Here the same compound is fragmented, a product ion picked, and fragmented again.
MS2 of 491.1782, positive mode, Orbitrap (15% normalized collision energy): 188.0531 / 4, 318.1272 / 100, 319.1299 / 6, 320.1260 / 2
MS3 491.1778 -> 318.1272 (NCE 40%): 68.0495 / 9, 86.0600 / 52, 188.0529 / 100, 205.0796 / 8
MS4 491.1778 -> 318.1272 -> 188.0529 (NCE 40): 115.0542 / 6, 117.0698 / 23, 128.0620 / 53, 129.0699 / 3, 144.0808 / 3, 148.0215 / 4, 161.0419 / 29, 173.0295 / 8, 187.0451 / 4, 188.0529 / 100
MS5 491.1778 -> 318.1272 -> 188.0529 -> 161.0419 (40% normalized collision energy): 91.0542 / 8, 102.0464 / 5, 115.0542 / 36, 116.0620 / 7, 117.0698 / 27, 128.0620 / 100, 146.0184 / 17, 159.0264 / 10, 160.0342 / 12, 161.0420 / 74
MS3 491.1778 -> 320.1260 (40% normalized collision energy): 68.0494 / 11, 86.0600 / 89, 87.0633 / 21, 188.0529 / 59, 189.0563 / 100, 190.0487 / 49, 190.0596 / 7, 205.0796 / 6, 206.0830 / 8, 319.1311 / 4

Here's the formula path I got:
C23H31N4O4S2+ -(C7H11NO2S)-> C16H20N3O2S+ -(C5H10N2O2)-> C11H10NS+ -(CHN)-> C10H9S+
{"adduct": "[M+H]+", "formula": "C23H30N4O4S2", "smiles": "N1(C(=O)C(NC(C)=O)C(C)(C)S)CC(O)CC1C(=O)NCc1ccc(-c2scnc2C)cc1"}
